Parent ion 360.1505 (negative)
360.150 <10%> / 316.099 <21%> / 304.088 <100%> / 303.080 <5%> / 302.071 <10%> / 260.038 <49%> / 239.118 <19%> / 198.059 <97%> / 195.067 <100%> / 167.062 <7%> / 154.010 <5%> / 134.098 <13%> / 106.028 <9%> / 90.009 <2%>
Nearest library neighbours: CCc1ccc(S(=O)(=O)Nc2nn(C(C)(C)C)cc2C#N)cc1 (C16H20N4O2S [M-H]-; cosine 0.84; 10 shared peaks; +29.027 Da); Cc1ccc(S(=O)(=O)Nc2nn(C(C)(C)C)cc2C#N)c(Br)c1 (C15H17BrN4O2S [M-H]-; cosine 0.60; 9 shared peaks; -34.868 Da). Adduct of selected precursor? [M-H]-. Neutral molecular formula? C17H23N5O2S. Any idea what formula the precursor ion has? C17H22N5O2S-. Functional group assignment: tertiary amine, nitrile, sulfonamide, benzene ring, pyrazole. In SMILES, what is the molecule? CN(C)Cc1ccc(S(=O)(=O)Nc2nn(C(C)(C)C)cc2C#N)cc1. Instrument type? Bruker timsTOF Pro 2. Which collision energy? 40 eV. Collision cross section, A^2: 192.7.
